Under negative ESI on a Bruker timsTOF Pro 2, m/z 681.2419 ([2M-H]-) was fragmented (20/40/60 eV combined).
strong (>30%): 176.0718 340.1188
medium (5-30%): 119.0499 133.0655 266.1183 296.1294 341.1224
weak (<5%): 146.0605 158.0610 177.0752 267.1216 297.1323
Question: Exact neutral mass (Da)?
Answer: 341.1263
Question: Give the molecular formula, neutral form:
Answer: C19H19NO5
Question: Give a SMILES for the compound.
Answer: COc1ccc(CNC(=O)C2COc3ccccc3C2)cc1C(=O)O
